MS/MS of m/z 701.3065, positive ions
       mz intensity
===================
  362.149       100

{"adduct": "[2M+Na]+", "formula": "C19H21N3O3", "instrument": "Bruker timsTOF Pro 2", "collision_energy": "stepped 20/40/60 eV", "ccs": "257.4"}
